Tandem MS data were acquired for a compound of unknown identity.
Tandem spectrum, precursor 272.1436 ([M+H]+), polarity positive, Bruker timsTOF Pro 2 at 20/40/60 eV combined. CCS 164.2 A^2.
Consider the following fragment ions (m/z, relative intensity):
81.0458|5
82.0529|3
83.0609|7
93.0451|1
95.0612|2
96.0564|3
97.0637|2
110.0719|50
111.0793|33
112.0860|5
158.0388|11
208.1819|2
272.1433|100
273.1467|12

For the [M+H]+ case the neutral comes to 272.1436 - 1.0073 = 271.1363 Da.
Mass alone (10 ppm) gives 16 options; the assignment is C12H21N3O2S, error +3.2 ppm, RDBE 4.
Proposed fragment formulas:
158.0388 C5H8N3OS+, loss of C7H14O
110.0719 C5H8N3+, loss of C7H14O2S
96.0564 C4H6N3+, loss of C8H16O2S
83.0609 C4H7N2+, loss of C8H15NO2S
82.0529 C4H6N2+, loss of C8H16NO2S
81.0458 C4H5N2+, loss of C8H17NO2S
Fragment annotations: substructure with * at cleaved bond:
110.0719 *N(C)c1ccn(C)n1
83.0609 *c1ccn(C)n1
82.0529 *c1ccn(C)n1
81.0458 *c1ccn(C)n1
Conclusion: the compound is CN(c1ccn(C)n1)S(=O)(=O)CCC1CCCC1, formula C12H21N3O2S.
